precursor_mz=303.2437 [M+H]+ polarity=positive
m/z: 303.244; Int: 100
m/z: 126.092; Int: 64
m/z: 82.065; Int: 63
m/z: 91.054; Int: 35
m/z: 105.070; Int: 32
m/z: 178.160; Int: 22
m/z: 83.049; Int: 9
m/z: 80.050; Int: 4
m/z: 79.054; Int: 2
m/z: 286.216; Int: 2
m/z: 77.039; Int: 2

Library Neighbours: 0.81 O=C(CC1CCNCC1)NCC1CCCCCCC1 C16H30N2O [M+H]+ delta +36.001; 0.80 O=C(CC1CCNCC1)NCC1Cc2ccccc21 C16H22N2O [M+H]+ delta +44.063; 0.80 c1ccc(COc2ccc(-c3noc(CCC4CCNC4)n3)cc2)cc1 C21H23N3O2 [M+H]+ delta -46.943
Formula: C19H30N2O
Diagnostic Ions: 91.054 = benzyl/tropylium, 77.039 = phenyl
Smiles: CC(C)(C)C(Cc1ccccc1)NC(=O)CC1CCNCC1
Name: N-(3,3-dimethyl-1-phenylbutan-2-yl)-2-(piperidin-4-yl)acetamide
Instrument: Bruker timsTOF Pro 2
Collision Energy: 20/40/60 eV combined
Ccs: 174.9
